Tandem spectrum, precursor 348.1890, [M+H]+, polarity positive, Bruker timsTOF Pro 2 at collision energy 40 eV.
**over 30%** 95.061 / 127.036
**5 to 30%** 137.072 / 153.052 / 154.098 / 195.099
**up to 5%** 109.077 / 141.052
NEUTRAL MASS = 347.1809
PRECURSOR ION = C19H24F2N3O+
FRAGMENTS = 195.099 C12H13F2+; 154.098 C7H12N3O+; 153.052 C9H7F2+; 137.072 C7H9N2O+; 127.036 C7H5F2+
FORMULA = C19H23F2N3O
RDBE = 9
GROUPS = amide; benzene ring; pyrazole; aryl fluoride
SMILES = Cn1nccc1CCC(=O)NC1(c2ccc(F)cc2F)CCCCC1
